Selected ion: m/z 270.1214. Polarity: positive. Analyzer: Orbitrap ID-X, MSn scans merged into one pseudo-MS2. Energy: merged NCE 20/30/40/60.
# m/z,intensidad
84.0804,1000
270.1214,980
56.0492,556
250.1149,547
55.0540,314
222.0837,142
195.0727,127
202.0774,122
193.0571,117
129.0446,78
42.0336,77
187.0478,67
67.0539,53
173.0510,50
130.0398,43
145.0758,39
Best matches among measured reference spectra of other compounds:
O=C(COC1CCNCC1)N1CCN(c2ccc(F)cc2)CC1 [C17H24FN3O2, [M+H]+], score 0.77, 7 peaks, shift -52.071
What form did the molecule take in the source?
[M+H]+
Candidate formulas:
C13H14F3N3 (+0.5 ppm), C7H16FN5O5 (+2.1 ppm), C10H21ClFN3S (+4.6 ppm); 9 CHNOPSFCl formulas within 5 ppm
Formula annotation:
C13H14F3N3
Which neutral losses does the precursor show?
FH (hydrogen fluoride) to 250.1149
Motif-indicating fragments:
84.0804 = tetrahydropyridinium (piperidine type)
In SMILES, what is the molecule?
FC(F)(F)c1nc2ccccc2n1C1CCNCC1
